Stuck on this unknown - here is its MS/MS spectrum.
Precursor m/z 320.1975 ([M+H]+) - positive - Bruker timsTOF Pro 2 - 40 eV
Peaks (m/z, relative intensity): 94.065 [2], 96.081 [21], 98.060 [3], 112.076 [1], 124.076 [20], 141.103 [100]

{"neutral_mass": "319.1896", "precursor_ion": "C17H26N3O3+", "fragments": "141.103 C7H13N2O+, 124.076 C7H10NO+, 98.060 C5H8NO+, 96.081 C6H10N+", "formula": "C17H25N3O3", "rdbe": "7", "groups": "amide, methoxy, tertiary amine, benzene ring, pyrrolidine", "smiles": "COc1ccc(CCNC(=O)C(C)N2CCC(C(N)=O)C2)cc1"}
